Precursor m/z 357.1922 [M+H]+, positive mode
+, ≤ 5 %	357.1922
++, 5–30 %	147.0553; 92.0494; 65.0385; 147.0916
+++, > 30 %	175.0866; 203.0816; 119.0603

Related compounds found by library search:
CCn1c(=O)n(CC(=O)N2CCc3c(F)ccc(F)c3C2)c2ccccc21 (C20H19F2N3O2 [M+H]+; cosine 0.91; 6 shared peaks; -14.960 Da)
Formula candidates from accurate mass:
C19H24N4O3 (+0.2 ppm), C11H28N6O5S (+2.1 ppm), C13H25N8O2P (+3.1 ppm), C18H28O7 (+4.0 ppm); 26 CHNOPSFCl formulas within 5 ppm
So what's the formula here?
C19H24N4O3
Assigned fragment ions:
203.0816 C11H11N2O2+; 175.0866 C10H11N2O+; 119.0603 C7H7N2+
Inferred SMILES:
CCn1c(=O)n(CC(=O)N2CCCC3C(=O)N(C)CC32)c2ccccc21
Instrument:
Orbitrap ID-X, MSn scans merged into one pseudo-MS2
CE:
merged NCE 20/30/40/60
